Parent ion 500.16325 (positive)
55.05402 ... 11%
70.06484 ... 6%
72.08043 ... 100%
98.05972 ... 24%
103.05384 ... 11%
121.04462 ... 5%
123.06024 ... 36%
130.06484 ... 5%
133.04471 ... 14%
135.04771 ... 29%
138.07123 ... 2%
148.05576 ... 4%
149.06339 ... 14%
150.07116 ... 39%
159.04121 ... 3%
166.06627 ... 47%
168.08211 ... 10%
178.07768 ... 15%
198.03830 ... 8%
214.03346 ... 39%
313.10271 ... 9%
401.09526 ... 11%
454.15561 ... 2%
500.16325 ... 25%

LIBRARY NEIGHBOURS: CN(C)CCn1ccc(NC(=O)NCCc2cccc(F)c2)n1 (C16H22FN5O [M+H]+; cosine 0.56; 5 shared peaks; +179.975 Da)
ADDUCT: [M+H]+
FORMULA: C23H25F4N3O3S
FRAGMENTS: 214.03346 C9H9FNO2S+; 150.07116 C9H9FN+; 123.06024 C8H8F+; 98.05972 C5H8NO+; 72.08043 C4H10N+
DIAGNOSTIC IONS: 70.06484 = pyrrolinium (proline/pyrrolidine immonium)
CLASS: Carboxylic acids and derivatives / Amino acids, peptides, and analogues
NAME: PFI-2
SMILES: O=C(C(Cc1cccc(C(F)(F)F)c1)NS(=O)(=O)c1cc(F)c2c(c1)CCNC2)N1CCCC1
INSTRUMENT: Orbitrap ID-X
COLLISION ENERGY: merged NCE 20/30/60
